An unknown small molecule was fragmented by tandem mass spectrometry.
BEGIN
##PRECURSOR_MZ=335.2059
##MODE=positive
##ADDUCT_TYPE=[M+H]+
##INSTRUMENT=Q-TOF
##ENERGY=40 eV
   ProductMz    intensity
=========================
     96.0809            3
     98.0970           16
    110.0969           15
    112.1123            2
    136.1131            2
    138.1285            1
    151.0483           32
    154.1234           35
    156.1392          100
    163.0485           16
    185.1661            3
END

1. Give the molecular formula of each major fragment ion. 163.0485 C6H6F3N2+; 156.1392 C9H18NO+; 154.1234 C9H16NO+; 151.0483 C5H6F3N2+; 98.0970 C6H12N+
2. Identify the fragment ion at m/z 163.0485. C6H6F3N2+
3. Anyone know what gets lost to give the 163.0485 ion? C9H20N2O
4. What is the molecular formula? C15H25F3N4O
5. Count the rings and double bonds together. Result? 4
6. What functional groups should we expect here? alcohol; secondary amine; tertiary amine; piperidine; imidazole; trifluoromethyl
7. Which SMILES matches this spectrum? CC(O)CN1CCC(CNCc2nccn2CC(F)(F)F)CC1
